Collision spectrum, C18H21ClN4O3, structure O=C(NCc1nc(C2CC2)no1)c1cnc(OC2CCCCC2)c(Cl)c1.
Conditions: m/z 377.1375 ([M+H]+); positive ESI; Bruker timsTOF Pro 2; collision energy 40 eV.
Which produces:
Mass,Abund,ion
123.056,22,C6H7N2O+
127.990,78,C5H3ClNO+
155.985,1000,C6H3ClNO2+
185.012,136,C7H6ClN2O2+
